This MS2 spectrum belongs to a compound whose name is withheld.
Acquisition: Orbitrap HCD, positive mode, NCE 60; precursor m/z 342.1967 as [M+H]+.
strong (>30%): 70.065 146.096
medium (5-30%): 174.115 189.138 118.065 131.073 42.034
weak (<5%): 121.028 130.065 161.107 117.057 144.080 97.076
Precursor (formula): C20H25FN3O+. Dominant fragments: 189.138 C12H17N2+, 174.115 C11H14N2+, 146.096 C10H12N+, 131.073 C9H9N+, 118.065 C8H8N+, 70.065 C4H8N+, 42.034 C2H4N+. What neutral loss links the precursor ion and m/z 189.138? C8H8FNO. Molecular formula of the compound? C20H24FN3O. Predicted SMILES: Cc1ccccc1N1CCN(CCC(=O)Nc2ccc(F)cc2)CC1. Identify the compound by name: N-(4-fluorophenyl)-3-[4-(2-methylphenyl)piperazin-1-yl]propanamide.
